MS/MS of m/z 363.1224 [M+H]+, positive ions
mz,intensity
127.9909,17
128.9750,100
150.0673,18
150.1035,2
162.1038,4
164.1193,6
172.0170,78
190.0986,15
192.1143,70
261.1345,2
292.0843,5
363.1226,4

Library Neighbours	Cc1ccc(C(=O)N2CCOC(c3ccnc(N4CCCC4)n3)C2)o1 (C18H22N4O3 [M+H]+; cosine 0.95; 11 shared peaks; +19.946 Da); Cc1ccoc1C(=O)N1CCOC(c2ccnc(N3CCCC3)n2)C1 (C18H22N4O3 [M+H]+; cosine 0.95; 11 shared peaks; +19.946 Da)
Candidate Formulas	C17H19ClN4O3 (+1.5 ppm), C12H24F2N2O4S2 (+1.6 ppm), C13H12F2N10O (-3.4 ppm), C16H23ClO7 (+5.2 ppm), C10H13F3N10O2 (-6.6 ppm); 116 CHNOPSFCl formulas within 10 ppm
Formula	C17H19ClN4O3
Fragments	172.0170 C7H7ClNO2+, 128.9750 C5H2ClO2+, 127.9909 C5H3ClNO+
Smiles	O=C(c1ccc(Cl)o1)N1CCOC(c2ccnc(N3CCCC3)n2)C1
Name	4-(5-chlorofuran-2-carbonyl)-2-[2-(pyrrolidin-1-yl)pyrimidin-4-yl]morpholine
Instrument	Bruker timsTOF Pro 2
Collision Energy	40 eV
Ccs	185.7
